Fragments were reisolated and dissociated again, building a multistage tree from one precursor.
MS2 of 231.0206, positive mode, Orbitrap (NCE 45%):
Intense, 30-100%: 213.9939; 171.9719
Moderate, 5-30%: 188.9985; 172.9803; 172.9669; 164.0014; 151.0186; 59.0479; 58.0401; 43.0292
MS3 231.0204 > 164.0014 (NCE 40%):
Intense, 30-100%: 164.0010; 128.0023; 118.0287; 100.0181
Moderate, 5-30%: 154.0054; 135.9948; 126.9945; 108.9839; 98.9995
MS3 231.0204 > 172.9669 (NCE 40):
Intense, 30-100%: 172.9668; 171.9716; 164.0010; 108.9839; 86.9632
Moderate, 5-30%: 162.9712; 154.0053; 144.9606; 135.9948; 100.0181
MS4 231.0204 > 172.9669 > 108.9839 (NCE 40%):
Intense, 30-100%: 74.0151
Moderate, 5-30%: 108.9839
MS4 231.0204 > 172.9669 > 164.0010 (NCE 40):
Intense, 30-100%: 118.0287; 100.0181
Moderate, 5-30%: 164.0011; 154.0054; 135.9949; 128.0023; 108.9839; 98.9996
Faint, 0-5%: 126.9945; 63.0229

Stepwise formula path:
C8H9Cl2N4+ -(C2H6N2)-> C6H3Cl2N2+ -(ClHN2)-> C6H2Cl+
ADDUCT: [M+H]+
FORMULA: C8H8Cl2N4
SMILES: NC(N)=NN=Cc1cccc(Cl)c1Cl
